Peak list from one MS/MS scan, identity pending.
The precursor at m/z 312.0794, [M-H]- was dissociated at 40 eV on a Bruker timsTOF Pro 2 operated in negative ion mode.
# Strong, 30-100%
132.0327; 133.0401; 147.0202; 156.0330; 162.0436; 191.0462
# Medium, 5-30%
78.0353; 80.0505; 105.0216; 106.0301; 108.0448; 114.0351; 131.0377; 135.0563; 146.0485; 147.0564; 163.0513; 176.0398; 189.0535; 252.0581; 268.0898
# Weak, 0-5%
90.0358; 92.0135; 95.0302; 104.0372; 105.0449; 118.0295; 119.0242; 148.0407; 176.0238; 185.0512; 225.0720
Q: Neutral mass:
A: 313.0863
Q: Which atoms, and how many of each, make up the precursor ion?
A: C16H11FN3O3-
Q: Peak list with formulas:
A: 156.0330 C9H4N2O-, 133.0401 C7H5N2O-, 132.0327 C7H4N2O-
Q: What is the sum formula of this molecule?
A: C16H12FN3O3
Q: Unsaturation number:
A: 12
Q: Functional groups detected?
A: amide, benzene ring, pyridine, aryl fluoride
Q: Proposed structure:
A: Cn1ccc(C(=O)Nc2cc(-c3ccccc3F)no2)cc1=O
Q: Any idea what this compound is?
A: N-[3-(2-fluorophenyl)-1,2-oxazol-5-yl]-1-methyl-2-oxo-1,2-dihydropyridine-4-carboxamide
